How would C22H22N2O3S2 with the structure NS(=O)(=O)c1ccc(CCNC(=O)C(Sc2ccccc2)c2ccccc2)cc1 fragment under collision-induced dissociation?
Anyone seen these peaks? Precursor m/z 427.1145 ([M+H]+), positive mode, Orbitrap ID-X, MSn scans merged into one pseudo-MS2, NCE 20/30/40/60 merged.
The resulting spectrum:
# mid, 5-30%
91.0541 [C7H7+] 103.0541 [C8H7+] 104.0619 [C8H8+] 105.0698 [C8H9+] 106.0650 [C7H8N+] 118.0651 [C8H8N+] 121.0647 [C8H9O+] 146.0600 [C9H8NO+] 165.0699 167.0162 [C8H7O2S+] 184.0427 [C8H10NO2S+] 189.0698 197.0419 [C13H9S+] 199.0571 201.0689 [C8H13N2O2S+] 208.1121 [C15H14N+]
# high, 30-100%
120.0807 [C8H10N+] 236.1069 [C16H14NO+] 289.1005 [C15H17N2O2S+] 317.0952 [C16H17N2O3S+]
